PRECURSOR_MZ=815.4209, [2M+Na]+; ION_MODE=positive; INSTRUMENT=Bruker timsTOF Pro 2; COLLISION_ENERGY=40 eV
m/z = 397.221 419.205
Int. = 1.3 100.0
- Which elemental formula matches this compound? C22H28N4O3
